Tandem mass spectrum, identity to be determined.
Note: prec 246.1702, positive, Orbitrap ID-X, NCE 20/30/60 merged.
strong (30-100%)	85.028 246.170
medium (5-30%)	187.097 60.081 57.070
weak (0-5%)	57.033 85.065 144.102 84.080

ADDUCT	[M]+
FORMULA	C12H24NO4+
NP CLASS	Fatty acids; Fatty esters
SMILES	O=C(CC(C)C)OC(CC(=O)O)C[N+](C)(C)C
NAME	isovaleryl-l-carnitine
REPORTED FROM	Panax ginseng
